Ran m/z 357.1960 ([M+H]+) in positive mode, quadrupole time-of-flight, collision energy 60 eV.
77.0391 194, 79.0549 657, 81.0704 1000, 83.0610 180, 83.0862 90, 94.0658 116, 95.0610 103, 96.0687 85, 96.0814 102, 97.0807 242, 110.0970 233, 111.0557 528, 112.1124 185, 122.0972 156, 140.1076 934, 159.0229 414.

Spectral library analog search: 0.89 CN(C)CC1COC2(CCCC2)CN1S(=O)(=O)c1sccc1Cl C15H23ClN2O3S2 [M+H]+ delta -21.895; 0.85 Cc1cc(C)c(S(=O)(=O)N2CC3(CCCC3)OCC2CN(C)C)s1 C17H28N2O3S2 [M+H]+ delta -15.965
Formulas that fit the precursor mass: C16H26ClFN6 (-1.2 ppm), C16H28N4O3S (+1.4 ppm), C16H28F4N2S (-6.2 ppm), C11H26F2N8OS (-8.7 ppm), C13H24N8O4 (-9.3 ppm); 47 CHNOPSFCl formulas within 10 ppm
Suggest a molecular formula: C16H28N4O3S
Calculated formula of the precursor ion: C16H29N4O3S+
Output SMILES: Cc1cnn(C)c1S(=O)(=O)N1CC2(CCCC2)OCC1CN(C)C
